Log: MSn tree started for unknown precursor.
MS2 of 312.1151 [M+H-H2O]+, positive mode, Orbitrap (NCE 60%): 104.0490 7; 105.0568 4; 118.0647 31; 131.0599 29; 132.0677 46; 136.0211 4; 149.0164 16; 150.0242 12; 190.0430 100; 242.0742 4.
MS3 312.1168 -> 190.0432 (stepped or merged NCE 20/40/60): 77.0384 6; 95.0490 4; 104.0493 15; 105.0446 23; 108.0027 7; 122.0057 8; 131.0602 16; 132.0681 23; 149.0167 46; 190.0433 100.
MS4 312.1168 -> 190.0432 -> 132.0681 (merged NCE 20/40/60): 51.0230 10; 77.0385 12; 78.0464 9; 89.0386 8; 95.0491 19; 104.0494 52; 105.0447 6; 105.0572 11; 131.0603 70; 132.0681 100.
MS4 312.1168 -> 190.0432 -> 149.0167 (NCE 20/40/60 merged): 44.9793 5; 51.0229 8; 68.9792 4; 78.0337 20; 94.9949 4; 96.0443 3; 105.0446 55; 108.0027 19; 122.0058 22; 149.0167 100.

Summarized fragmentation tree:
C17H18N3OS+ -(C8H10O)-> C9H8N3S+ -(CNS)-> C8H8N2+
C17H18N3OS+ -(C8H10O)-> C9H8N3S+ -(C2H3N)-> C7H5N2S+
FORMULA	C17H19N3O2S
SMILES	Cc1ccc(C)c(OCC(=O)NNC(=S)Nc2ccccc2)c1
NAME	2-[(2,5-dimethylphenoxy)acetyl]-N-phenylhydrazinecarbothioamide
